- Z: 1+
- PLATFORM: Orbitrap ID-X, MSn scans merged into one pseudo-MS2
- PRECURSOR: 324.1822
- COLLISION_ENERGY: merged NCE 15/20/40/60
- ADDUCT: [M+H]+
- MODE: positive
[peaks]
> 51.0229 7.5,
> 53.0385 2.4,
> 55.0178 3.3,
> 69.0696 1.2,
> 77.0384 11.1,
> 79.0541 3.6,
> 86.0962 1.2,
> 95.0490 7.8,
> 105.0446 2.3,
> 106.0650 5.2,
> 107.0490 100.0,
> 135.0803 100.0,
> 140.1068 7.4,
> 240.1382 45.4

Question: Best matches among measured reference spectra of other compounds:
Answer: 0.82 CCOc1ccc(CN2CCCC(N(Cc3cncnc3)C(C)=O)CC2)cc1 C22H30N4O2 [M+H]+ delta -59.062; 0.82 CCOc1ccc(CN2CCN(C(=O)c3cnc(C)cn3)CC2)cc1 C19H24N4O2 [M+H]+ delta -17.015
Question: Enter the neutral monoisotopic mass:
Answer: 323.1746
Question: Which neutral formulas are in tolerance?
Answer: C10H23ClFN9 (+0.1 ppm), C18H21N5O (+1.0 ppm), C15H30FNOS2 (-1.1 ppm); 11 CHNOPSFCl formulas within 5 ppm
Question: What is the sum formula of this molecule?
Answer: C18H21N5O
Question: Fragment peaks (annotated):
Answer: 240.1382 C16H18NO+, 135.0803 C9H11O+, 107.0490 C7H7O+, 106.0650 C7H8N+, 95.0490 C6H7O+, 79.0541 C6H7+, 77.0384 C6H5+
Question: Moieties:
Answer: aniline nitrogen, benzene ring
Question: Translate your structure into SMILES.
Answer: CCOc1ccc(CNc2ccc(CNc3ncn[nH]3)cc2)cc1
